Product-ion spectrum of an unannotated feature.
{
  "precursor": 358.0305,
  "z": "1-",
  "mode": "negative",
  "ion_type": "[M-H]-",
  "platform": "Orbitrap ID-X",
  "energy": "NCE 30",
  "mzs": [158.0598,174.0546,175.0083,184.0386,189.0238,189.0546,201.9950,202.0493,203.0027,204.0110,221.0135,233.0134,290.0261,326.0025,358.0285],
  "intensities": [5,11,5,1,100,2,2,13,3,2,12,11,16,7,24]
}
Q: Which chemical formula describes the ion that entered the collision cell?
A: C18H13ClNO3S-
Q: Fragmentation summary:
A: 290.0261 C17H8NO2S-, 202.0493 C11H8NO3-, 174.0546 C10H8NO2-
Q: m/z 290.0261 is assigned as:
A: C17H8NO2S-
Q: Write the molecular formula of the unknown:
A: C18H14ClNO3S
Q: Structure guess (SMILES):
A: COC(=O)C1C(=O)c2ccccc2N=C1SCc1ccccc1Cl
